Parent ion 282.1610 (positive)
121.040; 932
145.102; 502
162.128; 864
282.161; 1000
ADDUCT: [M+H]+
FORMULA: C17H19N3O
RDBE: 10
GROUPS: urea, benzene ring, pyridine, pyrrolidine
SMILES: Cc1cccc(C2CCCN2C(=O)Nc2cccnc2)c1
INSTRUMENT: Bruker timsTOF Pro 2
COLLISION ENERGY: 20 eV
CCS: 170.2
